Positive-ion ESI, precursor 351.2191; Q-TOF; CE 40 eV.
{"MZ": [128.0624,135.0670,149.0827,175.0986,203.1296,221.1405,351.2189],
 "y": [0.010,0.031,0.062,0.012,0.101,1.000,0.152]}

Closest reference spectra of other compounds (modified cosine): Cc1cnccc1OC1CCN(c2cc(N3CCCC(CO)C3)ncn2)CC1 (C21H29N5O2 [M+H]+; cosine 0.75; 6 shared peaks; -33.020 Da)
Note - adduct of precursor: [M+H]+
Formula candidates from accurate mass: C18H35FOS2 (+1.4 ppm), C21H26N4O (+3.3 ppm), C10H26N10O4 (-5.8 ppm), C18H30N4OS (-6.3 ppm); 26 CHNOPSFCl formulas within 10 ppm
Provide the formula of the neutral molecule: C21H26N4O
PRECURSOR_FORMULA: C21H27N4O+
Structure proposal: OCC1CCCN(c2cc(N3CC=C(c4ccccc4)CC3)ncn2)C1
